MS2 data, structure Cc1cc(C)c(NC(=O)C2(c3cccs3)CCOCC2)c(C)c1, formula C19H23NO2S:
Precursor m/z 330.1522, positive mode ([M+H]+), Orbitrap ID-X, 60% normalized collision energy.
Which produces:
n;ProductMz;height;ion
1;83.0488;174;C5H7O+
2;97.0103;414;C5H5S+
3;109.0104;1000;C6H5S+
4;111.0260;270;C6H7S+
5;123.0260;421;C7H7S+
6;137.0417;947;C8H9S+
7;149.0418;109;C9H9S+
8;167.0526;225;C9H11OS+
